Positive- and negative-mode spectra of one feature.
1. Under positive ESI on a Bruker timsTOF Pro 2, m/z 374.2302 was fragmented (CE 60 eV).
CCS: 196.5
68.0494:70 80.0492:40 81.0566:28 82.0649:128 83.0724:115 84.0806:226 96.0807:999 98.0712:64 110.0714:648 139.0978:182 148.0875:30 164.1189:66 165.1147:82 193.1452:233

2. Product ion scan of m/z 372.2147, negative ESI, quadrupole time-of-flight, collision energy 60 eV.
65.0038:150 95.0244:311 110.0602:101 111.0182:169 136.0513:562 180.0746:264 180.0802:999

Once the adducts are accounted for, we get 373.2229 from 374.2302 as [M+H]+; 373.2220 from 372.2147 as [M-H]-.
1. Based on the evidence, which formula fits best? C18H27N7O2
2. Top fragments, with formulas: from the [M+H]+ precursor, 193.1452 C10H17N4+, 139.0978 C6H11N4+, 110.0714 C5H8N3+, 96.0807 C6H10N+, 84.0806 C5H10N+
3. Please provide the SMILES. CCc1nc(CN2CCCC(n3ncc(N4CCOCC4)cc3=O)C2)n[nH]1
